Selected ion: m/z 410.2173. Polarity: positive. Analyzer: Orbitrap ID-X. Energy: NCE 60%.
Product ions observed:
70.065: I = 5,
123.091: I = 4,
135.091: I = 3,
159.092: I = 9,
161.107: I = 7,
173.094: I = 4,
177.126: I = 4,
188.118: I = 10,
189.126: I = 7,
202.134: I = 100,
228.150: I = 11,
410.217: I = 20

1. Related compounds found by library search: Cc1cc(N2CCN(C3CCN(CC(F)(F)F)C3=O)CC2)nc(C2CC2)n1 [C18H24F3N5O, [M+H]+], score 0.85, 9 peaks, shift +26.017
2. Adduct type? [M+H]+
3. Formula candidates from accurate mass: C21H31NO7 (-0.1 ppm), C17H28ClN9O (-1.2 ppm), C20H26F3N5O (+2.6 ppm), C20H29F2N5S (-2.8 ppm); 34 CHNOPSFCl formulas within 5 ppm
4. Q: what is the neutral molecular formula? C20H26F3N5O
5. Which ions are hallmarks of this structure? 70.065 = pyrrolinium (proline/pyrrolidine immonium)
6. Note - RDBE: 9
7. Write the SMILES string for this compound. O=C1C(N2CCN(c3nc(C4CC4)nc4c3CCC4)CC2)CCN1CC(F)(F)F
